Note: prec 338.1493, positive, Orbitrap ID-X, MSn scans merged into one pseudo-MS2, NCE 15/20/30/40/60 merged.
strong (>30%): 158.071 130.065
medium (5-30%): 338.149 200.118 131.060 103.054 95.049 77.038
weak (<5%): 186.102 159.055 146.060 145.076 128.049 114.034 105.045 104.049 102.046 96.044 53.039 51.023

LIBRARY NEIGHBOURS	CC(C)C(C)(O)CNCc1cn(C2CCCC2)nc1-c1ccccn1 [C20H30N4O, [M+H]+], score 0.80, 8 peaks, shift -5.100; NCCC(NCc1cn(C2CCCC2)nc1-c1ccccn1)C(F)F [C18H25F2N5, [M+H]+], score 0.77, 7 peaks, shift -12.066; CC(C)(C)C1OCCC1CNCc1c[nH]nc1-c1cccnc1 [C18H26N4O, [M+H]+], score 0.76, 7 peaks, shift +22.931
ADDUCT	[M+H]+
NEUTRAL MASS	337.1426
FORMULA	C19H19N3O3
DIAGNOSTIC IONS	77.038 = phenyl
SMILES	CC(C)n1nccc1-c1ncccc1COc1cccc(O)c1C=O
NAME	Voxelotor
